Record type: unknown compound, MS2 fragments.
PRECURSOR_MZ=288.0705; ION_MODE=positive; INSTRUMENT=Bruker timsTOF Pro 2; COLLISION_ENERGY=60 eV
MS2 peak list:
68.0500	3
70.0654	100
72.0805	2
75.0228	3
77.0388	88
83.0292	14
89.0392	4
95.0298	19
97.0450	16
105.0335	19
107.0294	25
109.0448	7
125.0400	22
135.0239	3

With [M+H]+ as the ion type, we get M = 288.0705 - 1.0073 = 287.0632.
36 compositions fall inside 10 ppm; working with C12H14FNO4S (+1.6 ppm; RDBE 6).
Taking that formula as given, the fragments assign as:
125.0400 C7H6FO+, loss of C5H9NO3S
107.0294 C7H4F+, loss of C5H11NO4S
95.0298 C6H4F+, loss of C6H11NO4S
77.0388 C6H5+, loss of C6H10FNO4S; phenyl
70.0654 C4H8N+, loss of C8H7FO4S; pyrrolinium (proline/pyrrolidine immonium)
Portions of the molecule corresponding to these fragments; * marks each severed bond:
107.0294 *c1cc(*)c(F)cc1C
70.0654 *N1CCCC1
What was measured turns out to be Cc1cc(F)c(C(=O)O)cc1S(=O)(=O)N1CCCC1, i.e. C12H14FNO4S.
